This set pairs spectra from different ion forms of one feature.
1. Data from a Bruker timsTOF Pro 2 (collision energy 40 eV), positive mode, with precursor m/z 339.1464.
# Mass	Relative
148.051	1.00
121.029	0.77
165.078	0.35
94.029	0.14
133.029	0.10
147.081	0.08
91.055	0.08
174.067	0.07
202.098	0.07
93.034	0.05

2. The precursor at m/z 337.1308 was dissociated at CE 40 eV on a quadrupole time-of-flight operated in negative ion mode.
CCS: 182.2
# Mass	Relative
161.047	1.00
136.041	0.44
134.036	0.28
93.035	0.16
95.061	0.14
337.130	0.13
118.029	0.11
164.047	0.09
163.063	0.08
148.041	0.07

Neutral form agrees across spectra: 338.1391 from 339.1464 as [M+H]+; 338.1381 from 337.1308 as [M-H]-.
{"formula": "C18H18N4O3", "fragments": "from the [M-H]- precursor, 161.047 C7H5N4O-; 136.041 C7H6NO2-; 134.036 C6H4N3O-; 118.029 C7H4NO-; 93.035 C6H5O-", "smiles": "O=C(NCc1nc(-c2ccco2)n[nH]1)c1ccccc1OCC1CC1"}
